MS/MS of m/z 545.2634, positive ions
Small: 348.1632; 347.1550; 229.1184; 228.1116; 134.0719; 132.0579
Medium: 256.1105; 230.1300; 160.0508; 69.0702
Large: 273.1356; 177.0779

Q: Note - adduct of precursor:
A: [2M+H]+
Q: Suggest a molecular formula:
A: C14H16N4O2
Q: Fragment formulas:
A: 273.1356 C14H17N4O2+; 230.1300 C13H16N3O+; 177.0779 C8H9N4O+; 160.0508 C8H6N3O+; 69.0702 C5H9+
Q: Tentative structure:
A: C(C)(c1nc(-c2ccc(NC(N)=O)cc2)no1)C1CC1
Q: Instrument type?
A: Bruker timsTOF Pro 2
Q: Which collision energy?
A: stepped 20/40/60 eV
Q: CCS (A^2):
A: 237.2
